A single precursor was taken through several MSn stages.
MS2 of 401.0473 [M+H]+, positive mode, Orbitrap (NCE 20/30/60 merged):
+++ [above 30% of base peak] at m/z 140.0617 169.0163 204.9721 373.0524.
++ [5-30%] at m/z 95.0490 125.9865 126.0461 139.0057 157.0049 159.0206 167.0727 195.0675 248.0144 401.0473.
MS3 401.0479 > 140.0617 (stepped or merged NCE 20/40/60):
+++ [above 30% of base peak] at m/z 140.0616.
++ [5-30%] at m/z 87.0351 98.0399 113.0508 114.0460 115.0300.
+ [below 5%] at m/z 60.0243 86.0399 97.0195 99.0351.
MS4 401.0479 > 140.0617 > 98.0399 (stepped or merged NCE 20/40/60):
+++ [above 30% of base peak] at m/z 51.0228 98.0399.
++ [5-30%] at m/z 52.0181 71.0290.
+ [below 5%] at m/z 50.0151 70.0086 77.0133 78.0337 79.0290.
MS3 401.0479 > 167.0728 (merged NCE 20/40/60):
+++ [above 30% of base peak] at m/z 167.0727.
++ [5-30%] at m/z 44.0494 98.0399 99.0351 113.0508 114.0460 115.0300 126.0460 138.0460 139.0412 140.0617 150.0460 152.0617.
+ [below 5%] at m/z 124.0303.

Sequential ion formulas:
C15H15ClFN4O4S+ -(C9H8ClNO4S)-> C6H7FN3+ -(CH2N2)-> C5H5FN+
C15H15ClFN4O4S+ -(C8H7ClO4S)-> C7H8FN4+
1. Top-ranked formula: C15H14ClFN4O4S
2. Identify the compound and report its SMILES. N1(c2ncc(F)cn2)CCN(S(=O)(=O)c2ccc(OC)c(Cl)c2)CC1=O
